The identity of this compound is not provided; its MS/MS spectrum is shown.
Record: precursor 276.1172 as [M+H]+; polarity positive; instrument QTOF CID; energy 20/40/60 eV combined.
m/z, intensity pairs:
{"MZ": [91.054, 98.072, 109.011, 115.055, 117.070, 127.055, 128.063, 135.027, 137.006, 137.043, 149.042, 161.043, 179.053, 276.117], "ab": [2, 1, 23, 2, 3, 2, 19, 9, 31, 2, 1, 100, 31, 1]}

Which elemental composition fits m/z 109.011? C6H5S+
Which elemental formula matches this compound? C14H17N3OS
Which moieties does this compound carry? amide, thioether, benzene ring, pyrazole
Structure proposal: c1c(C)n[nH]c1NC(=O)c1ccccc1SC(C)C
